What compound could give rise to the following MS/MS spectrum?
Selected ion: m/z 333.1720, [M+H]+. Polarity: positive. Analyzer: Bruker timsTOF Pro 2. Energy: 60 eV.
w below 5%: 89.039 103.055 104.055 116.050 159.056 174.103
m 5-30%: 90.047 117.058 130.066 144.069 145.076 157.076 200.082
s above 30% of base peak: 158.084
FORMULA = C20H20N4O
SMILES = N(CC1Cc2ccccc21)C(=O)NCc1ccc(-n2ccnc2)cc1
